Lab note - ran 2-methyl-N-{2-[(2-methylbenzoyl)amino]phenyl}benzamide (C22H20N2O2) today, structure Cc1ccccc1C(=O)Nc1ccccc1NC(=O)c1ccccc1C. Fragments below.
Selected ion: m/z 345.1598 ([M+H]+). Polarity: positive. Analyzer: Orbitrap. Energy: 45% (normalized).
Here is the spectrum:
m/z	intensidad
217.145	1.00
119.049	0.50
191.129	0.29
345.159	0.11
91.054	0.06
155.036	0.04
109.064	0.03
